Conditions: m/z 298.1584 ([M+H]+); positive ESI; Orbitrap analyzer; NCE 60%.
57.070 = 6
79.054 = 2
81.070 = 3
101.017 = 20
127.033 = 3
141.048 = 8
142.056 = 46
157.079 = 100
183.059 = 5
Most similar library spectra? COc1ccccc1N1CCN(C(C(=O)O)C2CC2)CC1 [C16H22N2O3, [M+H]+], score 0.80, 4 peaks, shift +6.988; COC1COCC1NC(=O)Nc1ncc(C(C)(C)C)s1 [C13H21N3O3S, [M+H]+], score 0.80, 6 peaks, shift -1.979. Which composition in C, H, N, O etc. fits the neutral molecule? C14H23N3O2S. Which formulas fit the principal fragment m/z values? 157.079 C7H13N2S+; 142.056 C6H10N2S+; 141.048 C6H9N2S+; 101.017 C3H5N2S+; 57.070 C4H9+. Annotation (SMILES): CC(C)(C)c1cnc(NC(=O)NC2CC(O)C2(C)C)s1.
